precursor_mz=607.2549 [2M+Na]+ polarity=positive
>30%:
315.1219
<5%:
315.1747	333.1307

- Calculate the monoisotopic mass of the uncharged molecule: 292.1324
- Deduce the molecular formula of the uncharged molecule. C17H16N4O
- Annotate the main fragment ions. 315.1219 C17H16N4NaO+
- MS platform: Bruker timsTOF Pro 2
- Which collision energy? 40 eV
- CCS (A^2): 291.8
